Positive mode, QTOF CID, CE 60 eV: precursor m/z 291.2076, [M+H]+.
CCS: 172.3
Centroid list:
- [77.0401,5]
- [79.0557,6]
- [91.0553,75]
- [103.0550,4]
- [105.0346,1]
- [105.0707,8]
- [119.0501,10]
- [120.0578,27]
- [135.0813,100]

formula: C17H26N2O2
smiles: COc1ccc(CN2CCC(CNC(C)=O)CC2)cc1C
